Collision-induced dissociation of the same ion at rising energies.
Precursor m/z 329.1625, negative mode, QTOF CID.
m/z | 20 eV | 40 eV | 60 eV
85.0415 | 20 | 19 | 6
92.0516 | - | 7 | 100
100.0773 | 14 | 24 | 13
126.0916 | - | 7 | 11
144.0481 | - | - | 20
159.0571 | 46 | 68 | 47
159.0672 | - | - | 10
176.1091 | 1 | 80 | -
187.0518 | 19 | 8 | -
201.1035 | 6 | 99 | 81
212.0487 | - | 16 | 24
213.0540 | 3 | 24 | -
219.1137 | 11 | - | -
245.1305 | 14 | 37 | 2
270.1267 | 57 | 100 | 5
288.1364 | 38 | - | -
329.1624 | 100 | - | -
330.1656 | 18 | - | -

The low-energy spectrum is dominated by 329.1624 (C17H21N4O3-), the high-energy spectrum by 92.0516 (C6H6N-).
adduct	[M-H]-
fragments	245.1305 C14H17N2O2-, 219.1137 C12H15N2O2-, 201.1035 C12H13N2O-, 187.0518 C10H7N2O2-, 176.1091 C11H14NO-, 159.0571 C9H7N2O-, 144.0481 C9H6NO-, 100.0773 C5H10NO-
formula	C17H22N4O3
smiles	Cc1noc(C(C)NC(=O)c2ccccc2NC(=O)C(C)(C)C)n1
